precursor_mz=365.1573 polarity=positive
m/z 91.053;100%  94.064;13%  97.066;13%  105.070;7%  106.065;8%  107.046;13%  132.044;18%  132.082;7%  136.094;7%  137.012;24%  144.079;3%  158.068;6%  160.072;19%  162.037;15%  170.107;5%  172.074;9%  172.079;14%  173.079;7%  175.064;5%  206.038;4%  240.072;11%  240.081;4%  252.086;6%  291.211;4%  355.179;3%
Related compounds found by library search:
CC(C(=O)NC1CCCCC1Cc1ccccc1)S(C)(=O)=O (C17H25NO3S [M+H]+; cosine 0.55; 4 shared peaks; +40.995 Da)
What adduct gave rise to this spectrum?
[M+Na]+
Formulas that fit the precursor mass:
C18H22N4O3 (-3.2 ppm), C17H30Cl2F2 (-3.5 ppm), C11H27N4O6P (+3.7 ppm), C14H26N6S2 (+6.0 ppm); 48 CHNOPSFCl formulas within 10 ppm
Proposed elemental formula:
C18H22N4O3
Functional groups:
carboxylic acid, amide, benzene ring
Report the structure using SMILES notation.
Cc1ccc(-n2nnc(C(=O)N(CC(C)C(=O)O)C3CC3)c2C)cc1
Instrument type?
Bruker timsTOF Pro 2
Energy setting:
40 eV
Collision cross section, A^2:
188.7
